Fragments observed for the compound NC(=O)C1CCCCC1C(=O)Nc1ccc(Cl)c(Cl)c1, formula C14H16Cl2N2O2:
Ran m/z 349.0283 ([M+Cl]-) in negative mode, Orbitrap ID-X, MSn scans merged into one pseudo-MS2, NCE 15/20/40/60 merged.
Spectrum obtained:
m/z,intensità
152.0716,1.000
159.9725,0.582
313.0504,0.503
41.9983,0.354
123.9958,0.023
349.0266,0.022
